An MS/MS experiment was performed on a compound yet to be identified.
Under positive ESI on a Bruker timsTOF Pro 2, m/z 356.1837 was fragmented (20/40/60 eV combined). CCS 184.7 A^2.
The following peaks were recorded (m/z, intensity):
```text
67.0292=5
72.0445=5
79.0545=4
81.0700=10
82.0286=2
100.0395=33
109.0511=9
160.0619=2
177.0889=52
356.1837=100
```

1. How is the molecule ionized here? [M+H]+
2. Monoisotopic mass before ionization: 355.1757
3. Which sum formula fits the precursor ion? C17H22N7O2+
4. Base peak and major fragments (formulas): 177.0889 C7H9N6+; 100.0395 C4H6NO2+; 81.0700 C6H9+
5. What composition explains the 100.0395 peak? C4H6NO2+
6. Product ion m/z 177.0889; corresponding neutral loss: C10H13NO2
7. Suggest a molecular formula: C17H21N7O2
8. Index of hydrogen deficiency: 11
9. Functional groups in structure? imide; pyrazole; pyrimidine
10. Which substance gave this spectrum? 1-(4-{[2-amino-6-(1H-pyrazol-1-yl)pyrimidin-4-yl]amino}cyclohexyl)pyrrolidine-2,5-dione
11. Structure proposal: Nc1nc(NC2CCC(N3C(=O)CCC3=O)CC2)cc(-n2cccn2)n1
